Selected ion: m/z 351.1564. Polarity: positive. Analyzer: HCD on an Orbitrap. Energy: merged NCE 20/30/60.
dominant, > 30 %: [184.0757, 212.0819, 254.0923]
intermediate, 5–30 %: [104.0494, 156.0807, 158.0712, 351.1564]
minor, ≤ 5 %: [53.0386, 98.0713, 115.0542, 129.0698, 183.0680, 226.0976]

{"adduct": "[M+H]+", "formula": "C18H18N6O2", "rdbe": "13", "smiles": "N(C(=O)CCc1c(C)nc2c3ccccc3[nH]n2c1=O)c1cnn(C)c1", "name": "EiM08-38283"}
